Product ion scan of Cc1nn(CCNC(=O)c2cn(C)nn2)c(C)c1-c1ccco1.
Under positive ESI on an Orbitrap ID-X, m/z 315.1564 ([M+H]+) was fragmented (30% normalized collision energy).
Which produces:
44.0495,3;72.0442,24;82.0285,31;97.0757,5;98.0599,4;119.0853,2;125.0707,32;153.0768,100;163.0863,9;189.1020,55;216.1129,10;315.1559,6
